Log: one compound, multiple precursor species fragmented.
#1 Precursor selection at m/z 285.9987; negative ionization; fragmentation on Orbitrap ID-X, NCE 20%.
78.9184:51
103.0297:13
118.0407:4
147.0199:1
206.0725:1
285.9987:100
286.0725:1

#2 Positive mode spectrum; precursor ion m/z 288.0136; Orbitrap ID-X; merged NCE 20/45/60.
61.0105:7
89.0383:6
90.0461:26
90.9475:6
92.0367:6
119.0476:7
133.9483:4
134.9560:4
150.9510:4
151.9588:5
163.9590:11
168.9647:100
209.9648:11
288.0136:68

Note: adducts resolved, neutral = 287.0060 from 285.9987 as [M-H]-, 287.0063 from 288.0136 as [M+H]+.
FORMULA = C13H10BrN3
FRAGMENTS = from the [M-H]- precursor, 118.0407 C6H4N3-, 103.0297 C6H3N2-, 78.9184 Br-
SMILES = c1(C#N)ccc(NCc2cccc(Br)c2)cn1
NAME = 5-[(3-Bromophenyl)methylamino]pyridine-2-carbonitrile
